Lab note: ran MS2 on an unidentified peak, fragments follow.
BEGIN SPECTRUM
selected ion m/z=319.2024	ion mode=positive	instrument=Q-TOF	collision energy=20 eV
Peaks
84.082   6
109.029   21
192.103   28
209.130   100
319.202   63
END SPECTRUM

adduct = [M+H]+
neutral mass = 318.1943
precursor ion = C18H27N2O3+
fragments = 209.130 C11H17N2O2+, 192.103 C11H14NO2+, 109.029 C6H5O2+
diagnostic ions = 84.082 = tetrahydropyridinium (piperidine type)
formula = C18H26N2O3
rdbe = 7
groups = amide; piperidine; furan
name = 2-cyclopentyl-N-[1-(5-methylfuran-3-carbonyl)piperidin-4-yl]acetamide
smiles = Cc1cc(C(=O)N2CCC(NC(=O)CC3CCCC3)CC2)co1
